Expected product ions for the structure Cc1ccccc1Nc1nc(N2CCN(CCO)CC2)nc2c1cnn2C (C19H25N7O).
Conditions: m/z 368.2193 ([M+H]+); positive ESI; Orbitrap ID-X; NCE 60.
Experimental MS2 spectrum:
major [30-100%]	238.109,281.151
moderate [5-30%]	70.065,88.076,307.167
minor [0-5%]	116.050,149.082,239.129
